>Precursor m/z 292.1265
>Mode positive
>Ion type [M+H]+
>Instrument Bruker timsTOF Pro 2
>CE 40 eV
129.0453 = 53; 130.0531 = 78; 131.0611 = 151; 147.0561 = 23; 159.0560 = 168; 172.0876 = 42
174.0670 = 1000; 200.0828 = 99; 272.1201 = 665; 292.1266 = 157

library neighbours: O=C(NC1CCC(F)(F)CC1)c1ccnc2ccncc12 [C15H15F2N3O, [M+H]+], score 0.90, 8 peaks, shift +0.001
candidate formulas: C15H15F2N3O (+3.1 ppm), C9H17F4N3O3 (-4.7 ppm), C12H22ClN3OS (+6.9 ppm), C11H21ClF3NO2 (-7.1 ppm); 24 CHNOPSFCl formulas within 10 ppm
formula: C15H15F2N3O
rdbe: 9
smiles: O=C(NC1CCC(F)(F)CC1)c1cnc2cnccc2c1
